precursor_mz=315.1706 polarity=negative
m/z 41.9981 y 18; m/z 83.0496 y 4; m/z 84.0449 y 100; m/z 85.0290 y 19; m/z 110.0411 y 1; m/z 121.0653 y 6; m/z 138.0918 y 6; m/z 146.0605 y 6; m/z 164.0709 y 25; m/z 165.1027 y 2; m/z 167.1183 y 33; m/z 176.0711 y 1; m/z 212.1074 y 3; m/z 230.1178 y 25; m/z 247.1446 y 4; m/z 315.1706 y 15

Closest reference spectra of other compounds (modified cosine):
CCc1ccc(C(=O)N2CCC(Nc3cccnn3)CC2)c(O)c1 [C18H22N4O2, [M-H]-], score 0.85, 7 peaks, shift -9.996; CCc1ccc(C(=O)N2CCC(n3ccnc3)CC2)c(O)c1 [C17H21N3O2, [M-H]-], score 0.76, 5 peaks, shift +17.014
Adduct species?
[M-H]-
Formula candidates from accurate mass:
C15H28ClF3O (-0.6 ppm), C18H24N2O3 (-2.6 ppm), C11H24N8OS (-4.8 ppm); 13 CHNOPSFCl formulas within 5 ppm
Which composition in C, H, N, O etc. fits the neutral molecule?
C18H24N2O3
Assign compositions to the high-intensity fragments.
167.1183 C9H15N2O-; 164.0709 C9H10NO2-; 84.0449 C4H6NO-
Which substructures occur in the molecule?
amide, phenol, benzene ring, piperidine
Resolved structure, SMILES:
CCc1ccc(O)c(C(=O)N2CCC(NC(=O)C3CC3)CC2)c1
Best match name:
N-[1-(5-ethyl-2-hydroxybenzoyl)piperidin-4-yl]cyclopropanecarboxamide
Instrument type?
Orbitrap ID-X
Energy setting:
45% (normalized)
